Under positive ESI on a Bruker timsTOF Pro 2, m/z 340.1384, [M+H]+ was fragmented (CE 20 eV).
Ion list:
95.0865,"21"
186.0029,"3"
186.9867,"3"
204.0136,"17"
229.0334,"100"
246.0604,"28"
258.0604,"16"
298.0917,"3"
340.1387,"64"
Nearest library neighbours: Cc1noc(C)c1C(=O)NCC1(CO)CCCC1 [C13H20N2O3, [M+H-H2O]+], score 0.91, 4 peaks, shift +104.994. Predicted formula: C17H22FNO3S. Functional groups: amide; sulfone; benzene ring; aryl fluoride. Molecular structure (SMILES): CC(C)S(=O)(=O)c1ccc(F)c(C(=O)NCC2CC=CCC2)c1.
